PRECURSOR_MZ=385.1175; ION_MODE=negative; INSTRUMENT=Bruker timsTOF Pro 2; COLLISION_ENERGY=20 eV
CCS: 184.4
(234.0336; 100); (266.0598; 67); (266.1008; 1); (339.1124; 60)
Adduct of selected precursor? [M+HCOO]-. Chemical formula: C16H21ClN2O4. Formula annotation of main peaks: 339.1124 C16H20ClN2O4-; 266.0598 C13H13ClNO3-; 234.0336 C12H9ClNO2-. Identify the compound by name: 2-[1-(5-chloro-2-methoxybenzoyl)-3-hydroxypiperidin-3-yl]-N-methylacetamide. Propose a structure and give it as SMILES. CNC(=O)CC1(O)CCCN(C(=O)c2cc(Cl)ccc2OC)C1.
